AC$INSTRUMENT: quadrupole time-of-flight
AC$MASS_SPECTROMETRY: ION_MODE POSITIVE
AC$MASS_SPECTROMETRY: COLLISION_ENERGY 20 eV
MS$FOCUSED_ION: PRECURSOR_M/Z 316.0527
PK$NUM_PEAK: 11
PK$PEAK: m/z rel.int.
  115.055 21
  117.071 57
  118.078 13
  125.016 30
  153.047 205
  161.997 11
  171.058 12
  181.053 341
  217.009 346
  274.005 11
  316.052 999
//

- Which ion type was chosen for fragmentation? [M+H]+
- Exact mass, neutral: 315.0444
- Which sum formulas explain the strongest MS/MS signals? 217.009 C9H10ClO2S+, 153.047 C9H10Cl+, 117.071 C9H9+
- Propose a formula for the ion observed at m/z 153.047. C9H10Cl+
- Elemental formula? C12H14ClN3O3S
- Which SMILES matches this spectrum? Cc1nnc(NS(=O)(=O)c2cc(C(C)C)ccc2Cl)o1
- Name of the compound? 2-chloro-N-(5-methyl-1,3,4-oxadiazol-2-yl)-5-(propan-2-yl)benzene-1-sulfonamide
